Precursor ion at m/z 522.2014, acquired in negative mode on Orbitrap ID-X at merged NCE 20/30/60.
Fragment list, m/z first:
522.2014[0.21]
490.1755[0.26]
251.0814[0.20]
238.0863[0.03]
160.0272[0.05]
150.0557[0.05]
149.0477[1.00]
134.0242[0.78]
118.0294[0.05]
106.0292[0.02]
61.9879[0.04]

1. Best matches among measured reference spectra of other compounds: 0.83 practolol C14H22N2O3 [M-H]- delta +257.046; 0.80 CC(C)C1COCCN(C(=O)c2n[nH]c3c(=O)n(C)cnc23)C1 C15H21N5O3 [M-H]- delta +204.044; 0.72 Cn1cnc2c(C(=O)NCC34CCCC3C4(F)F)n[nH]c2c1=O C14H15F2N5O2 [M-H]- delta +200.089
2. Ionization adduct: [M-H]-
3. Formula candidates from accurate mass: C26H33Cl2F2N5 (+1.1 ppm), C20H38F4N3O2PS2 (+1.4 ppm), C23H30F5N3O5 (-3.6 ppm), C31H29N3O5 (-3.9 ppm); 169 CHNOPSFCl formulas within 5 ppm
4. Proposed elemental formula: C31H29N3O5
5. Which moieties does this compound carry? amide; lactam; phenol; methoxy; aniline nitrogen; benzene ring
6. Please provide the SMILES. c1(OCc2cc(C3Nc4cccc(O)c4C(=O)N3Cc3ccccc3)ccc2OC)ccc(NC(C)=O)cc1
